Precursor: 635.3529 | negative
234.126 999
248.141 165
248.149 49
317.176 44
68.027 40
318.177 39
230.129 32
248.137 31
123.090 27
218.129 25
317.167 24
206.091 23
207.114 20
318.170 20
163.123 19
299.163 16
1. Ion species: [2M-H]-
2. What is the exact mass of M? 318.1804
3. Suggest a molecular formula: C15H22N6O2
4. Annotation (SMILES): CC(C)(C)c1cc(C(=O)N2CCC(O)(Cn3ccnn3)C2)[nH]n1
5. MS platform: Bruker timsTOF Pro 2
6. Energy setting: 60 eV
7. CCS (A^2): 247.6
